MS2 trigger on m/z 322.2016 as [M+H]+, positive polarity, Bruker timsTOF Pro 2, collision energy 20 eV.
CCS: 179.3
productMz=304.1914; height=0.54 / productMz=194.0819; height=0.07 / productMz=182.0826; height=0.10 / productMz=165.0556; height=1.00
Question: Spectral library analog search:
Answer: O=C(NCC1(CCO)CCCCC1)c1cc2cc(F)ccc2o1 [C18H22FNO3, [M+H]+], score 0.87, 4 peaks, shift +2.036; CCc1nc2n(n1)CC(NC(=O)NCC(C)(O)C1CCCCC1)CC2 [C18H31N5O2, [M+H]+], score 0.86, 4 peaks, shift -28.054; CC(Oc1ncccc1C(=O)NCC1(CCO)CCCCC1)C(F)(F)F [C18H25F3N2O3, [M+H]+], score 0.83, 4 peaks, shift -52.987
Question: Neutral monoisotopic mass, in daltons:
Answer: 321.1940
Question: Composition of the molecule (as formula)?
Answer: C18H27NO4
Question: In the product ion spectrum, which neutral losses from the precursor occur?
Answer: H2O (water) to 304.1914
Question: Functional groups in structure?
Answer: amide, alcohol, methoxy, benzene ring
Question: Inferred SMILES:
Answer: COc1ccc(OC)c(C(=O)NCC(C)(O)C2CCCCC2)c1
